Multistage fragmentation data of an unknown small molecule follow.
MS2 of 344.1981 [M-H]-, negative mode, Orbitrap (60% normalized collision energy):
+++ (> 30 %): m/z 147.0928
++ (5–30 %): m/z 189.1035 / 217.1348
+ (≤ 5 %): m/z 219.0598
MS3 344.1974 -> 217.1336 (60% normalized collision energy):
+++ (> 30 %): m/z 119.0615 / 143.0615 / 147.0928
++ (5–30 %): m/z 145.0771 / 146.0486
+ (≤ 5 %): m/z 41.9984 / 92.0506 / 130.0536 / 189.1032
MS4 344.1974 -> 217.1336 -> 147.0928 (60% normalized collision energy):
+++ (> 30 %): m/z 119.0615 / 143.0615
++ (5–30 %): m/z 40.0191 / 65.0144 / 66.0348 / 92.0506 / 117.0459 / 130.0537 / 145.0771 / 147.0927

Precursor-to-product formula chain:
C19H26N3O3- -(C6H9NO2)-> C13H17N2O- -(C4H6O)-> C9H11N2-
Formula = C19H27N3O3
Smiles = c12cc(NC(=O)NCC3CCCO3)ccc1CCCN2C(=O)C(C)C
